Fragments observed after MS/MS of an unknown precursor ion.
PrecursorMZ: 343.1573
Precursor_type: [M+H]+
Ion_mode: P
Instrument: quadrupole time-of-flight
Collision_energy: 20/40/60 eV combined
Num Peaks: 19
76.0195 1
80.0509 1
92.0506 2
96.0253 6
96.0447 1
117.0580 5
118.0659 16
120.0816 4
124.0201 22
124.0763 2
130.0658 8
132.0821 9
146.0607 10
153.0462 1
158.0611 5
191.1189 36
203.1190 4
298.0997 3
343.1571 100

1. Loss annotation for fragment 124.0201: C12H17N3O
2. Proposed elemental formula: C18H19FN4O2
3. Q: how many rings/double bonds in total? 11
4. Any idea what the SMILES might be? CCN1C(=O)CC(CNC(=O)c2ccncc2F)C1c1cccnc1
